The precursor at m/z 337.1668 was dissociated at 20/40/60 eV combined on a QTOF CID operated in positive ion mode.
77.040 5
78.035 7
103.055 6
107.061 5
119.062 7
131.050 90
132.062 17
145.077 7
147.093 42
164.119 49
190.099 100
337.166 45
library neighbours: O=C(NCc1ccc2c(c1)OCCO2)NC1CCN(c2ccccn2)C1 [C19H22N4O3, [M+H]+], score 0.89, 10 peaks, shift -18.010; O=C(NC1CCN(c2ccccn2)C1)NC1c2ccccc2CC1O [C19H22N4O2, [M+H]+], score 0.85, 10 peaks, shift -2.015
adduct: [M+H]+
formula: C19H20N4O2
fragments: 190.099 C10H12N3O+; 164.119 C9H14N3+; 147.093 C9H11N2+; 131.050 C9H7O+; 119.062 C7H7N2+
diagnostic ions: 77.040 = phenyl
groups: urea; benzene ring; pyridine; pyrrolidine; furan
smiles: O=C(NCc1cc2ccccc2o1)NC1CCN(c2ccccn2)C1
name: 3-[(1-benzofuran-2-yl)methyl]-1-[1-(pyridin-2-yl)pyrrolidin-3-yl]urea
